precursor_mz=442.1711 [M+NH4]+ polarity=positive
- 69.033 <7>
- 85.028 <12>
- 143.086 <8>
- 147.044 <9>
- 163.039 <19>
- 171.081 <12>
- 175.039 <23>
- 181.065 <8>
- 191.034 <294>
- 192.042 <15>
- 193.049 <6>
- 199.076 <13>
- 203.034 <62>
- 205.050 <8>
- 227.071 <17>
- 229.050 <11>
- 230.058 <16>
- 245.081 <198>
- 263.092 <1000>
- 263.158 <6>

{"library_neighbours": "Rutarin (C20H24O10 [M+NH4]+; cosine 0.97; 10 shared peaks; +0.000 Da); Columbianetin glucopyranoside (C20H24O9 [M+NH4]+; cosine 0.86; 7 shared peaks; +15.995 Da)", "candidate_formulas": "C20H24O10 (+0.8 ppm), C20H28Cl2F2O3 (-2.6 ppm), C12H22FN8O6P (-2.6 ppm), C16H32Cl2F2N2S2 (+4.9 ppm); 113 CHNOPSFCl formulas within 5 ppm", "formula": "C20H24O10", "np_class": "Shikimates and Phenylpropanoids; Coumarins; Furocoumarins", "smiles": "CC(C)(OC1OC(CO)C(O)C(O)C1O)C1Cc2cc3ccc(=O)oc3c(O)c2O1", "name": "Isorutarin", "instrument": "Orbitrap ID-X", "collision_energy": "stepped or merged NCE 15/20/60"}
